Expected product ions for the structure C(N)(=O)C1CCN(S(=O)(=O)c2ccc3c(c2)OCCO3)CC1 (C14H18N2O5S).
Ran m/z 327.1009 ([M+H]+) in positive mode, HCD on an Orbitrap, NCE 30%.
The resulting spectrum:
82.0649 14
98.0599 2
111.0915 5
126.0547 2
151.0388 3
153.0545 3
163.0500 8
199.0057 100
228.0323 49
282.0794 68
310.0742 30
